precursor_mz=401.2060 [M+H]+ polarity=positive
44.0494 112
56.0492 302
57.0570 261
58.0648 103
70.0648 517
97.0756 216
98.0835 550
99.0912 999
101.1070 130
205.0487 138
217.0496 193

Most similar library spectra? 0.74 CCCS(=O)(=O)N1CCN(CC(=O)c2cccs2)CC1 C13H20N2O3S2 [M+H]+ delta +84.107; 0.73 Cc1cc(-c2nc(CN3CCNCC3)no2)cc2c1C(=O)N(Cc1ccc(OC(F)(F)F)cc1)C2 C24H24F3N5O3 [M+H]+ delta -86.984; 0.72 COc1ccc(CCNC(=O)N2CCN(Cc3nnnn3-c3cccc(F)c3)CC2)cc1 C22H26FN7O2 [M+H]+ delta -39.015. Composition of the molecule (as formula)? C22H28N2O5. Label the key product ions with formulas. 217.0496 C12H9O4+, 205.0487 C11H9O4+, 99.0912 C5H11N2+, 98.0835 C5H10N2+, 97.0756 C5H9N2+, 70.0648 C4H8N+, 57.0570 C3H7N+, 56.0492 C3H6N+. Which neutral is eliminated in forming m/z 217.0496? C10H20N2O. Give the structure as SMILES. N1(C)CCN(C(=O)COc2cc3c(c4oc(=O)cc(C)c24)CCC(C)(C)O3)CC1. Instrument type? Orbitrap ID-X. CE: 60% (normalized).
